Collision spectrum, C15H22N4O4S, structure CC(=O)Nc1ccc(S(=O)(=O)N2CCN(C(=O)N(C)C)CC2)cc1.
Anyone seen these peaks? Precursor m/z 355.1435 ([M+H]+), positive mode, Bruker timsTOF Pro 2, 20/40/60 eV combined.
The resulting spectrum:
**Strong (above 30% of base peak)** 72.0445 [C3H6NO+]	310.0860 [C13H16N3O4S+]	355.1436 [C15H23N4O4S+]
**Medium (5-30%)** 93.0337	108.0446 [C6H6NO+]	134.0605 [C8H8NO+]	162.0554	198.0226 [C8H8NO3S+]
